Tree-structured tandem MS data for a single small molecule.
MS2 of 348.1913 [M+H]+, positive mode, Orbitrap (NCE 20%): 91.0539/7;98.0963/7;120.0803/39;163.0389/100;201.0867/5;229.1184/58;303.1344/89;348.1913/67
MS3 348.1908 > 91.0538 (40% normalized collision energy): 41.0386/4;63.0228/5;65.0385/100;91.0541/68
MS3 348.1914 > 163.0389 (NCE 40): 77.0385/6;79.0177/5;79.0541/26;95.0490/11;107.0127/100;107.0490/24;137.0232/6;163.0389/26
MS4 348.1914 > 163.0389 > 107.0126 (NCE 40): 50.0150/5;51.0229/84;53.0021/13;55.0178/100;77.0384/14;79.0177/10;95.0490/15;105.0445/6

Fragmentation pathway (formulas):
C18H26N3O4+ -(C11H19N3O4)-> C7H7+
C18H26N3O4+ -(C9H19N3O)-> C9H7O3+ -(C3H4O)-> C6H3O2+
Formula: C18H25N3O4
Smiles: CN(C)C(=O)N1CCC(CNC(=O)c2cccc3c2OCCO3)CC1
